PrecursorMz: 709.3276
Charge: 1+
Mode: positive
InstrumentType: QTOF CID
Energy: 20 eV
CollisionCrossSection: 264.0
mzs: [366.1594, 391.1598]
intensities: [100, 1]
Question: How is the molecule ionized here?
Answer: [2M+Na]+
Question: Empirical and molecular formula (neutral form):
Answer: C19H22FN3O2
Question: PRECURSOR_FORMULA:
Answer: C38H44F2N6NaO4+
